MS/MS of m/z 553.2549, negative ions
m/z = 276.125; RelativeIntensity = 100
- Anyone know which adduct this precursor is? [2M-H]-
- Anyone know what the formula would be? C15H19NO4
- Major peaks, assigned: 276.125 C15H18NO4-
- Instrument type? Bruker timsTOF Pro 2
- Which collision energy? 20 eV
- Collision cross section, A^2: 238.9
